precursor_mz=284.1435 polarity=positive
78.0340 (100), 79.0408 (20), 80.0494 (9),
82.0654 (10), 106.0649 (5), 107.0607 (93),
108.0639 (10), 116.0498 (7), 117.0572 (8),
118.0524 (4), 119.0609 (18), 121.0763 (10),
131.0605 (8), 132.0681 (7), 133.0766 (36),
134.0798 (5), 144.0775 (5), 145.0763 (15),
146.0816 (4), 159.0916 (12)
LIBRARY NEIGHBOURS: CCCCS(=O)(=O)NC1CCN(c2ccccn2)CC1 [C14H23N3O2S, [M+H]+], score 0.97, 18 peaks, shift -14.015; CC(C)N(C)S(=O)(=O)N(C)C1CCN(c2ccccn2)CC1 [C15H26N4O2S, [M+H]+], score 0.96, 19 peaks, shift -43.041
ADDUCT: [M+H]+
FORMULA: C13H21N3O2S
FRAGMENTS: 145.0763 C9H9N2+; 133.0766 C8H9N2+; 119.0609 C7H7N2+; 107.0607 C6H7N2+; 78.0340 C5H4N+
SMILES: CCN(C1CCN(c2ccccn2)CC1)S(C)(=O)=O
INSTRUMENT: Bruker timsTOF Pro 2
COLLISION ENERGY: 60 eV
CCS: 160.0
